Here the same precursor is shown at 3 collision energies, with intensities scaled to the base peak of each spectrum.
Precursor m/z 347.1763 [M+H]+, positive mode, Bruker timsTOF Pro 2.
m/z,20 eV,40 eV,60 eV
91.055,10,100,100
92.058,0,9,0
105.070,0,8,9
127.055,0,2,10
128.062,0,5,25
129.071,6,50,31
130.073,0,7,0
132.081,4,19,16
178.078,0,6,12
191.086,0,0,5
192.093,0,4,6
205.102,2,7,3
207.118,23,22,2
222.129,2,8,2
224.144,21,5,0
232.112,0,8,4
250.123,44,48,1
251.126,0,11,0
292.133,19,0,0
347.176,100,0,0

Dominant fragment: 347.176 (C22H23N2O2+) at low energy, 91.055 (C7H7+) at high energy.
Fragments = 292.133 C19H18NO2+, 250.123 C17H16NO+, 224.144 C16H18N+, 207.118 C16H15+, 178.078 C14H10+, 132.081 C9H10N+, 129.071 C10H9+, 128.062 C10H8+
Formula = C22H22N2O2
Smiles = C#CCNC(=O)CC(=O)N1CCc2ccccc2C1Cc1ccccc1
